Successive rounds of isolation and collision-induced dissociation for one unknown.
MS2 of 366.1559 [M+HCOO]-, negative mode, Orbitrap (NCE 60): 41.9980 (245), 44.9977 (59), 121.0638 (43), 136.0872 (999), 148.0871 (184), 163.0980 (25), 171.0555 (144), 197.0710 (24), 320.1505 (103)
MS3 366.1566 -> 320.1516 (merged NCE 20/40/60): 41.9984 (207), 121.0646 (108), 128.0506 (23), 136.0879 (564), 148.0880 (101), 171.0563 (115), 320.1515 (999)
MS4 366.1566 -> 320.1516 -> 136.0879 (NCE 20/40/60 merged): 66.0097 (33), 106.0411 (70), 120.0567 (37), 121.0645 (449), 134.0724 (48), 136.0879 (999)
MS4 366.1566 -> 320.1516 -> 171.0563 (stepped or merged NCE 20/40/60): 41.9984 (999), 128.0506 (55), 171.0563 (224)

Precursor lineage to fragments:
C19H20N5O3- -(CH2O2)-> C18H18N5O- -(C11H8N2O)-> C7H10N3-
C19H20N5O3- -(CH2O2)-> C18H18N5O- -(C8H11N3)-> C10H7N2O-
{"formula": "C18H19N5O", "smiles": "Cc1nc(C2CCN(C(=O)c3ccc4ncccc4c3)CC2)n[nH]1", "name": "6-[4-(5-METHYL-4H-1,2,4-TRIAZOL-3-YL)PIPERIDINE-1-CARBONYL]QUINOLINE"}
